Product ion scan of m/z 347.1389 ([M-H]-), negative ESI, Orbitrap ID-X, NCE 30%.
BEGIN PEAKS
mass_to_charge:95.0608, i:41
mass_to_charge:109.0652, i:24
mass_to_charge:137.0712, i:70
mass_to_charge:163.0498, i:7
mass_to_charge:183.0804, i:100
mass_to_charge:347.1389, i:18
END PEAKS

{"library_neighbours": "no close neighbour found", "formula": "C21H20N2O3", "smiles": "Cc1ccc(C(C)=NNC(=O)C(O)(c2ccccc2)c2ccccc2)o1"}
